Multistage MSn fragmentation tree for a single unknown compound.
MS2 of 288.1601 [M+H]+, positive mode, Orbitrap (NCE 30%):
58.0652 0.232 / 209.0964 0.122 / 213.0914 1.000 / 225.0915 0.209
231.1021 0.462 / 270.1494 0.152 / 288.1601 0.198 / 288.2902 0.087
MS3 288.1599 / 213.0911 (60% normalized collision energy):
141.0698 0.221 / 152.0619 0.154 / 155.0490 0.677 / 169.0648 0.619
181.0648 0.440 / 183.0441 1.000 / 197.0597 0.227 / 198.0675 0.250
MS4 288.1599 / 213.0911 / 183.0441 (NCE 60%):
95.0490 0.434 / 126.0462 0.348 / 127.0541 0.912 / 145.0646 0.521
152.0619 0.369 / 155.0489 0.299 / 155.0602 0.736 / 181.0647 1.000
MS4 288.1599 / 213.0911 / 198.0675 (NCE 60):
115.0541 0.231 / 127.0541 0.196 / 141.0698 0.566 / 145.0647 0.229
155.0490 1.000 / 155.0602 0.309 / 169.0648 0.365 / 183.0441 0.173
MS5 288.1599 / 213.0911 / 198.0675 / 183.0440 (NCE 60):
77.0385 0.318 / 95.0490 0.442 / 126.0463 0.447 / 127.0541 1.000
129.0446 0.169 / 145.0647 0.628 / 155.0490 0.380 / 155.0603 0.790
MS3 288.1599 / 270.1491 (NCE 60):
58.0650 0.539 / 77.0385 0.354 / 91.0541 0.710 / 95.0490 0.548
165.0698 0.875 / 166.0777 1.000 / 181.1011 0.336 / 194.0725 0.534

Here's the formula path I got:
C17H22NO3+, minus C3H9NO gives C14H13O2+, minus C2H6 gives C12H7O2+
C17H22NO3+, minus C3H9NO gives C14H13O2+, minus CH3 gives C13H10O2+, minus CH3 gives C12H7O2+
C17H22NO3+, minus H2O gives C17H20NO2+
Formula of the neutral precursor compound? C17H21NO3. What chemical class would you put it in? Galanthamine-type amaryllidaceae alkaloids. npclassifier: Alkaloids; Tyrosine alkaloids; Amarylidaceae alkaloids. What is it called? galanthamine. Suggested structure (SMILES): COc1ccc2c3c1OC1CC(O)C=CC31CCN(C)C2. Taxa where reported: Narcissus confusus, Lycoris sanguinea, Lycoris radiata, Leucojum aestivum and 52 more.
